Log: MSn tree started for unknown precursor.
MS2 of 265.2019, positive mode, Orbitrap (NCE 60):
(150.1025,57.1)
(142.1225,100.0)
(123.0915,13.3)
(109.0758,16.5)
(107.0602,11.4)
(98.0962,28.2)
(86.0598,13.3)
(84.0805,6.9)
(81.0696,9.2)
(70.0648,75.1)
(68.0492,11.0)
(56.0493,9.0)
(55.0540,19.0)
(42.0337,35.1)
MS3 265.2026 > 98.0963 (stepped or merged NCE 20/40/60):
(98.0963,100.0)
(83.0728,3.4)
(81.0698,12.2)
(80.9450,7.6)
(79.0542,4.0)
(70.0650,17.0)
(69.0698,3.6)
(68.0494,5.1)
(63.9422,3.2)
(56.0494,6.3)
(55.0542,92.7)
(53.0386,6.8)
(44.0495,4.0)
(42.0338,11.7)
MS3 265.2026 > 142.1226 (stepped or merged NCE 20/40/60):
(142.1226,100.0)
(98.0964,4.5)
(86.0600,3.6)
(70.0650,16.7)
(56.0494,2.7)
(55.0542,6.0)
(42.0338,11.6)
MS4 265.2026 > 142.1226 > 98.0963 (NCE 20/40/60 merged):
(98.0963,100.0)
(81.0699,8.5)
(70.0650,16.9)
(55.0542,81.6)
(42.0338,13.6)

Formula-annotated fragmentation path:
C14H25N4O+ -(C8H13N3O)-> C6H12N+
C14H25N4O+ -(C6H9N3)-> C8H16NO+ -(C2H4O)-> C6H12N+
Question: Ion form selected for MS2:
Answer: [M+H]+
Question: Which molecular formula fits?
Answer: C14H24N4O
Question: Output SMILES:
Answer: Cc1cc(NCCN2CCOC(C)(C)C2)nc(C)n1
